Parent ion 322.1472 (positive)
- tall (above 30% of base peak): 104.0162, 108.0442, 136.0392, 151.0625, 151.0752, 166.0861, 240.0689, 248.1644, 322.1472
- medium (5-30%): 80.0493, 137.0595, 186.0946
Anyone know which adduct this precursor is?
[M+H]+
Possible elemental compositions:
C17H23NO3S (+0.2 ppm), C10H23N7OS2 (-2.0 ppm), C14H24FNO4S (-3.4 ppm), C11H24N5O2PS (+3.4 ppm), C10H17F6N5 (+3.5 ppm); 16 CHNOPSFCl formulas within 5 ppm
Formula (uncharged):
C17H23NO3S
Key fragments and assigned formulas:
240.0689 C11H14NO3S+, 166.0861 C9H12NO2+, 104.0162 C3H6NOS+
Q: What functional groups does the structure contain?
lactam, methoxy, thioether, benzene ring
Proposed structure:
COc1ccc(OC)c(C2SCC(=O)N2C2CCCCC2)c1
Record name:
3-cyclohexyl-2-(2,5-dimethoxyphenyl)-1,3-thiazolidin-4-one
MS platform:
Orbitrap ID-X, MSn scans merged into one pseudo-MS2
Energy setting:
merged NCE 20/30/40/60
